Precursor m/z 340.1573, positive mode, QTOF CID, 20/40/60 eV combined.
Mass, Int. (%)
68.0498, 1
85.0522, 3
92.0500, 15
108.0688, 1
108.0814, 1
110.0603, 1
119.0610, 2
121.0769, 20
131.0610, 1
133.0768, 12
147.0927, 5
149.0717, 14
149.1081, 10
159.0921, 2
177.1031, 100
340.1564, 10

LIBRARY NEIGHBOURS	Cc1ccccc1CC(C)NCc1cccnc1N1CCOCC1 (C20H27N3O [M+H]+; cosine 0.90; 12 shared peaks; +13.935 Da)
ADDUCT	[M+H]+
CANDIDATE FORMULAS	C18H18FN5O (+1.4 ppm), C14H23F2NO6 (+2.0 ppm), C14H26FNO5S (-4.6 ppm); 43 CHNOPSFCl formulas within 10 ppm
FORMULA	C18H18FN5O
PRECURSOR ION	C18H19FN5O+
FRAGMENTS	177.1031 C10H13N2O+, 149.0717 C8H9N2O+, 92.0500 C6H6N+
GROUPS	benzene ring, pyridine, morpholine, pyrimidine, aryl fluoride
SMILES	c1nc(NCc2cccnc2N2CCOCC2)c2cccc(F)c2n1
